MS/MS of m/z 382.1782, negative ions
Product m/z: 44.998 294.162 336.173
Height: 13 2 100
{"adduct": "[M+HCOO]-", "neutral_mass": "337.1802", "candidate_formulas": "C17H24FN3O3 (-0.5 ppm), C12H25ClFN7O (+2.0 ppm), C11H25FN7O2P (+2.5 ppm), C14H25F2N3O4 (-3.9 ppm), C12H28ClN7S (-4.6 ppm); 16 CHNOPSFCl formulas within 5 ppm", "formula": "C17H24FN3O3", "fragments": "336.173 C17H23FN3O3-", "rdbe": "7", "smiles": "CCC(CO)N1CCN(C(=O)c2cc(NC(C)=O)ccc2F)CC1", "instrument": "Orbitrap ID-X", "collision_energy": "20% (normalized)"}
